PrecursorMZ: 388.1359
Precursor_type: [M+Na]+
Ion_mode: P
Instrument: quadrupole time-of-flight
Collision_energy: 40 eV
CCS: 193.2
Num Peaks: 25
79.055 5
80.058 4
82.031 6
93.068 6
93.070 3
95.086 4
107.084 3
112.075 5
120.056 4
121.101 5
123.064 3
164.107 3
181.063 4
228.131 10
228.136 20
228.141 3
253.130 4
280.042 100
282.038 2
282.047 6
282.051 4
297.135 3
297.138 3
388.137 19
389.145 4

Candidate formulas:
C19H24FNO3S (+1.6 ppm), C10H25ClFN5O6 (-2.9 ppm), C16H20FN5O4 (-8.9 ppm); 69 CHNOPSFCl formulas within 10 ppm
Composition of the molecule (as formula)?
C19H24FNO3S
Name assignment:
1-{1-cyclopropyl-2-azaspiro[3.3]heptan-2-yl}-3-(4-fluorobenzenesulfonyl)butan-1-one
What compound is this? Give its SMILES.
CC(CC(=O)N1CC2(CCC2)C1C1CC1)S(=O)(=O)c1ccc(F)cc1
